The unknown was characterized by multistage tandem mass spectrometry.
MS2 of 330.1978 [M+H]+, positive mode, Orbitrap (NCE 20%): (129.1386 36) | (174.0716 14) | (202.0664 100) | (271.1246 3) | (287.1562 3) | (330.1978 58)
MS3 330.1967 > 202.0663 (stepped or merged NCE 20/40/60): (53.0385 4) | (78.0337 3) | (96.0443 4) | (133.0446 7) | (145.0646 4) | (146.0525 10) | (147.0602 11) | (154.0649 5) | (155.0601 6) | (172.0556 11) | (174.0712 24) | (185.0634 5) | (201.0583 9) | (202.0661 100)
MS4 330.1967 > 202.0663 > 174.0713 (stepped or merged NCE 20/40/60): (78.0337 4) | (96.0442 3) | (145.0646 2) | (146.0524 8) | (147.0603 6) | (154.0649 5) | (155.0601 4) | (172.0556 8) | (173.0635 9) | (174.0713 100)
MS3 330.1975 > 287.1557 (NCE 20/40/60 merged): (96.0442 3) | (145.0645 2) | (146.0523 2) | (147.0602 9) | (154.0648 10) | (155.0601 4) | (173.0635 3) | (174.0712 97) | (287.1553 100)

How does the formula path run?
C19H25FN3O+ -(C7H16N2)-> C12H9FNO+ -(CO)-> C11H9FN+
C19H25FN3O+ -(C2H5N)-> C17H20FN2O+
{"formula": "C19H24FN3O", "smiles": "CCCN1CCN(C(=O)Cc2cccn2-c2ccc(F)cc2)CC1", "name": "2-[1-(4-FLUOROPHENYL)-1H-PYRROL-2-YL]-1-(4-PROPYLPIPERAZIN-1-YL)ETHAN-1-ONE"}
